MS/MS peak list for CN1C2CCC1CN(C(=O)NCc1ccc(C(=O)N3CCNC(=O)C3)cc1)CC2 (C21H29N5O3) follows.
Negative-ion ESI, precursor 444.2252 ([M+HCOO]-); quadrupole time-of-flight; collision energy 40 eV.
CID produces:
strong (>30%): 258.090
medium (5-30%): 398.220 329.203 215.085 203.083
CCS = 205.9
